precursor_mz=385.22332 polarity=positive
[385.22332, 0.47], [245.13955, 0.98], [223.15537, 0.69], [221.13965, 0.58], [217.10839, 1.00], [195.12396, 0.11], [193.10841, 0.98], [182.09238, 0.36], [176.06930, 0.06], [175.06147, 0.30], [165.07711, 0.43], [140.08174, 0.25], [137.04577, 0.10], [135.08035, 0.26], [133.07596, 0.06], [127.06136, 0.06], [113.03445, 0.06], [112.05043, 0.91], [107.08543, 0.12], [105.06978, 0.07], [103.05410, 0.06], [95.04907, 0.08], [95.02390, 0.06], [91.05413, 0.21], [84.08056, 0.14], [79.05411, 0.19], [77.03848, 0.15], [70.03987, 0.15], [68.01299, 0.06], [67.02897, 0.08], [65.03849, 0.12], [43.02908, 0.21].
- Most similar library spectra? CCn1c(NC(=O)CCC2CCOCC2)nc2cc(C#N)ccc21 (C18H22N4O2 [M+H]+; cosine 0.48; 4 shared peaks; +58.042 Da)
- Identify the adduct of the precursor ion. [M+H]+
- Which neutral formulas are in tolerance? C21H28N4O3 (-0.3 ppm), C15H29N8O2P (+2.4 ppm), C16H31F3N4OS (-2.7 ppm); 28 CHNOPSFCl formulas within 5 ppm
- What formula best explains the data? C21H28N4O3
- Annotate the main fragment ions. 245.13955 C13H17N4O+, 223.15537 C11H19N4O+, 221.13965 C11H17N4O+, 217.10839 C11H13N4O+, 193.10841 C9H13N4O+
- Give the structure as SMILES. CCc1ccc(OCC(=O)Nc2cnn(CC)c(=O)c2N2CCCCC2)cc1
- Identify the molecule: N-[1-ETHYL-6-OXO-5-(PIPERIDIN-1-YL)-1,6-DIHYDROPYRIDAZIN-4-YL]-2-(4-ETHYLPHENOXY)ACETAMIDE
- Instrument: Orbitrap ID-X, MSn scans merged into one pseudo-MS2
- CE: stepped or merged NCE 20/40/45/60
